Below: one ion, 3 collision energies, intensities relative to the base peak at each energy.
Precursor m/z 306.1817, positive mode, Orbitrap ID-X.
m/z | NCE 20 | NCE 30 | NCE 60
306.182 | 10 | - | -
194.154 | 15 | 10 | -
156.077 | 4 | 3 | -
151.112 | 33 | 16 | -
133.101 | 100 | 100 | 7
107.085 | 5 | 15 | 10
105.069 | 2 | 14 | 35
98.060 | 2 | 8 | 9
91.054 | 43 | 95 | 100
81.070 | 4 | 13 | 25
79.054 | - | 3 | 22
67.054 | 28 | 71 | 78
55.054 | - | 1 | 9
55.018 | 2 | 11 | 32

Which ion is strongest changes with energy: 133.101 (C10H13+) at the low end, 91.054 (C7H7+) at the high end.
adduct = [M+H]+
fragments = 194.154 C12H20NO+, 151.112 C10H15O+, 133.101 C10H13+, 107.085 C8H11+, 105.069 C8H9+, 91.054 C7H7+, 81.070 C6H9+, 79.054 C6H7+
formula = C16H23N3O3
smiles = O=C(NCCn1ccc(=O)[nH]c1=O)C1CC1C1CCCCC1
